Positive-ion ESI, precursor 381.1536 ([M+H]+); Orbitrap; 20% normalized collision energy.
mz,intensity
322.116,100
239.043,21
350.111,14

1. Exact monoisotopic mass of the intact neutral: 380.1460
2. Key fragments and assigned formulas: 350.111 C17H15F3N3O2+, 322.116 C16H15F3N3O+, 239.043 C11H6F3N2O+
3. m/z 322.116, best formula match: C16H15F3N3O+
4. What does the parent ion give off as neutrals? CH5N (methylamine) to 350.111
5. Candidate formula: C18H19F3N4O2
6. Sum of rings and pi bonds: 10
7. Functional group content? amide, benzene ring, pyrazole, trifluoromethyl
8. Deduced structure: CNC(=O)C1(NC(=O)c2cccc(-n3nccc3C(F)(F)F)c2)CCCC1
